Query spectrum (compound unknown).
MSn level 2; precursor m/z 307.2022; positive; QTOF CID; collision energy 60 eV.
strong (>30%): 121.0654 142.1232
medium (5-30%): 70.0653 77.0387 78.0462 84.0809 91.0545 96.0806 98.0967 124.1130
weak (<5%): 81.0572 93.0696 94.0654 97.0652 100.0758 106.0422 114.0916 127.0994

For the [M+H]+ case the neutral comes to 307.2022 - 1.0073 = 306.1949 Da.
Accurate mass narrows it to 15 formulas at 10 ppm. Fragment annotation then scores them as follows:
C17H26N2O3 +1.9 ppm, 100%
C11H27N6O2P +5.3 ppm, 47%
C15H23FN6 -6.2 ppm, 98%
C10H23FN8O2 +6.9 ppm, 47%
C12H24F2N6O -9.9 ppm, 47%
On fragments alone C17H26N2O3 and C15H23FN6 are a draw. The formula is C17H26N2O3 (+1.9 ppm, RDBE 6).
Interpreting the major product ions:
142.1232 C8H16NO+, loss of C9H11NO2
124.1130 C8H14N+, loss of C9H13NO3
121.0654 C8H9O+, loss of C9H18N2O2; methoxybenzyl
96.0806 C6H10N+, loss of C11H17NO3
91.0545 C7H7+, loss of C10H20N2O3; benzyl/tropylium
84.0809 C5H10N+, loss of C12H17NO3
78.0462 C6H6+, loss of C11H21N2O3
77.0387 C6H5+, loss of C11H22N2O3; phenyl
70.0653 C4H8N+, loss of C13H19NO3
Result: 2-(2,6-dimethylmorpholin-4-yl)-N-[(4-methoxyphenyl)methyl]propanamide | C17H26N2O3 | COc1ccc(CNC(=O)C(C)N2CC(C)OC(C)C2)cc1
Stereo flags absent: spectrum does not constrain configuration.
